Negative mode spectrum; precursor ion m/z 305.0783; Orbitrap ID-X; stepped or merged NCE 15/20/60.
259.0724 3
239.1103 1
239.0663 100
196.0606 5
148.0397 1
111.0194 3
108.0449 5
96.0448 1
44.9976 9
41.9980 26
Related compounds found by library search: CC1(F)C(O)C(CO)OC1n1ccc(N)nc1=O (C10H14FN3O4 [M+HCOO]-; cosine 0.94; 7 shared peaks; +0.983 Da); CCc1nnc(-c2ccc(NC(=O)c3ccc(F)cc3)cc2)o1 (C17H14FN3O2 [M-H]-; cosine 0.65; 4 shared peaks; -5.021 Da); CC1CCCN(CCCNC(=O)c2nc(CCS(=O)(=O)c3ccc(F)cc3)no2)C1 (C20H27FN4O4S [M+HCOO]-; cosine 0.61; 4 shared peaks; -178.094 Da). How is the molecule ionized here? [M+HCOO]-. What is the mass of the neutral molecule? 260.0808. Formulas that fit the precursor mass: C13H12N2O4 (+1.5 ppm), C8H15F3N2O2S (-2.1 ppm), C7H18Cl2N4O2 (-2.2 ppm), C10H13FN2O5 (-2.9 ppm), C16H11F3 (-4.6 ppm); 15 CHNOPSFCl formulas within 5 ppm. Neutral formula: C10H13FN2O5. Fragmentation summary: 239.0663 C10H11N2O5-; 196.0606 C9H10NO4-; 41.9980 CNO-. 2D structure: CC1(F)C(O)C(CO)OC1n1ccc(=O)[nH]c1=O.
